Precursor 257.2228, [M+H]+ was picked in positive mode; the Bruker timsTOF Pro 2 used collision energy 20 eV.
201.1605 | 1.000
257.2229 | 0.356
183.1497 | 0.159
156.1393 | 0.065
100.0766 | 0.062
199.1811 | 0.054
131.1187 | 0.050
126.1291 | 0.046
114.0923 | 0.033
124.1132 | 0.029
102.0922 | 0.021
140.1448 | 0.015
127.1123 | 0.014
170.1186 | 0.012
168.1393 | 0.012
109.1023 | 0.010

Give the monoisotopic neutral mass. 256.2151
Formulas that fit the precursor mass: C14H28N2O2 (+1.7 ppm)
Which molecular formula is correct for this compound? C14H28N2O2
Structure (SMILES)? CNC(=O)C(C)(C)CNC1CC(C)(C)OC1(C)C
